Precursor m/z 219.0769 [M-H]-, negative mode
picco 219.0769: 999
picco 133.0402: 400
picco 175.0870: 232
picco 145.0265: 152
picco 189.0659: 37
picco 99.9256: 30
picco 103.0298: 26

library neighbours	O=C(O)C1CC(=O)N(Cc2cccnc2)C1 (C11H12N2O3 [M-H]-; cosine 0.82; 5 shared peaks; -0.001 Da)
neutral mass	220.0848
candidate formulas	C6H13ClN6O (+1.1 ppm), C9H14F2N2S (-1.8 ppm), C11H12N2O3 (-2.8 ppm); 4 CHNOPSFCl formulas within 5 ppm
formula	C11H12N2O3
precursor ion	C11H11N2O3-
fragments	189.0659 C10H9N2O2-; 175.0870 C10H11N2O-; 133.0402 C7H5N2O-
groups	carboxylic acid; lactam; pyridine
smiles	C(c1ccccn1)N1CC(C(=O)O)CC1=O
instrument	Orbitrap ID-X
collision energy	NCE 20/30/60 merged
